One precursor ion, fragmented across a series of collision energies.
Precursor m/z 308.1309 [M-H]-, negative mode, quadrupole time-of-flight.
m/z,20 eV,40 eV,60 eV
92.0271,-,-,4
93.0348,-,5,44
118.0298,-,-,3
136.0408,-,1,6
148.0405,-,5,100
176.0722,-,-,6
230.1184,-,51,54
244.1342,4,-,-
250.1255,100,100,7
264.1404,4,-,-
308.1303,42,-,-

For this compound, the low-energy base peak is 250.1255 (C14H17FNO2-) and the high-energy base peak is 148.0405 (C8H6NO2-).
Q: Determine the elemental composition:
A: C16H20FNO4
Q: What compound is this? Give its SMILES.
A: O=C(O)COc1cccc(C(=O)NCC2CCCC(F)C2)c1
Q: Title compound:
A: 2-(3-{[(3-fluorocyclohexyl)methyl]carbamoyl}phenoxy)acetic acid
